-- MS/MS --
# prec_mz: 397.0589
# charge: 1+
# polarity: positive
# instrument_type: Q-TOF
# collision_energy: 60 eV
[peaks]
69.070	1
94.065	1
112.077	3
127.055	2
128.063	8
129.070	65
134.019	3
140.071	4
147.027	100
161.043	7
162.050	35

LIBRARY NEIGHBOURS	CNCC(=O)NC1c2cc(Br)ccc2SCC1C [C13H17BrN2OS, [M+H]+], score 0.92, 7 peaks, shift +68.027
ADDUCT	[M+H]+
FORMULA	C17H21BrN2O2S
SMILES	CC1CC(C(=O)NC2c3cc(Br)ccc3SCC2C)CC(=O)N1
